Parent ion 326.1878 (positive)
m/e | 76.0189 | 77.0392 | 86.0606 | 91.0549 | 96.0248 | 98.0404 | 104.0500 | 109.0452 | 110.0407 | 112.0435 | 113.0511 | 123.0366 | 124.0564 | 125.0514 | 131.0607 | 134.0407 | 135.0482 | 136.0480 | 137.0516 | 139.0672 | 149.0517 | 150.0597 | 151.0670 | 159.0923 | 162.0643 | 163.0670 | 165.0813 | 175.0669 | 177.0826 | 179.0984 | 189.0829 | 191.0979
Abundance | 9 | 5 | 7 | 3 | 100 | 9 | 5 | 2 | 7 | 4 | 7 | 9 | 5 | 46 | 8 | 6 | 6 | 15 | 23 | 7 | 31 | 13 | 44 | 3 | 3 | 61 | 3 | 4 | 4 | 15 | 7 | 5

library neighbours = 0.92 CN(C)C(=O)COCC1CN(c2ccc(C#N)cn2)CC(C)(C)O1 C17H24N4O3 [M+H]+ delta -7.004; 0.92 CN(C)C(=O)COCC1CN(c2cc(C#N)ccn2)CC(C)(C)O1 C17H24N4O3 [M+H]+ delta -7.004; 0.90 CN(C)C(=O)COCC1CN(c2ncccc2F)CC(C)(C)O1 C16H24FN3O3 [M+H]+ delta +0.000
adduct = [M+H]+
formula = C16H24FN3O3
fragments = 163.0670 C9H8FN2+; 125.0514 C6H6FN2+; 96.0248 C5H3FN+
rdbe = 6
smiles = CN(C)C(=O)COCC1CN(c2ccc(F)cn2)CC(C)(C)O1
name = 2-{[4-(5-fluoropyridin-2-yl)-6,6-dimethylmorpholin-2-yl]methoxy}-N,N-dimethylacetamide
instrument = Bruker timsTOF Pro 2
collision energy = 60 eV
ccs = 172.4
